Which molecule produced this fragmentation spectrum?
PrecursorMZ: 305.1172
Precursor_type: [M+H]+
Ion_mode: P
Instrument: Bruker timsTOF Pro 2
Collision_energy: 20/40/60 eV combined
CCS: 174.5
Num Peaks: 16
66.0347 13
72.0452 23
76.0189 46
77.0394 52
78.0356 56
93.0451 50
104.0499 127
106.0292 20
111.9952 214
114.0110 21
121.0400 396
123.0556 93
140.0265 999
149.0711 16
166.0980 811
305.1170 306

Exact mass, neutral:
304.1091
Identify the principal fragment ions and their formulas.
166.0980 C8H12N3O+; 140.0265 C7H7ClN+; 121.0400 C6H5N2O+
What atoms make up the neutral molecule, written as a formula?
C15H17ClN4O
Which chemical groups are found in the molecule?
amide, aniline nitrogen, pyridine, aryl chloride
Structure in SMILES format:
CC(Nc1ccc(C(=O)N(C)C)cn1)c1ccc(Cl)cn1
